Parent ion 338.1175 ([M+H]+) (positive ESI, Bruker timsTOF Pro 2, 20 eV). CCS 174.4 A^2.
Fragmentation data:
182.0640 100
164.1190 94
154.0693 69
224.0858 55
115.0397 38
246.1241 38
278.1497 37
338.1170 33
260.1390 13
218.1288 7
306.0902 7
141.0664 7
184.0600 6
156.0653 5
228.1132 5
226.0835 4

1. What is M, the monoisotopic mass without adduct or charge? 337.1096
2. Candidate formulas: C15H19N3O4S (+1.8 ppm), C13H24NO5PS (-3.1 ppm), C11H23F3NO3PS (+4.1 ppm), C17H20ClNO4 (+6.3 ppm), C11H21ClN5O3P (+9.4 ppm); 68 CHNOPSFCl formulas within 10 ppm
3. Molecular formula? C15H19N3O4S
4. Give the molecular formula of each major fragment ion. 224.0858 C10H14N3OS+; 182.0640 C9H12NOS+; 154.0693 C8H12NS+
5. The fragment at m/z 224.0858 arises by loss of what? C5H6O3
6. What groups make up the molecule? ester; methoxy; thiazole
7. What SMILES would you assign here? COC(=O)CCc1nc(Cn2c3c(sc2=O)CCCCC3)no1
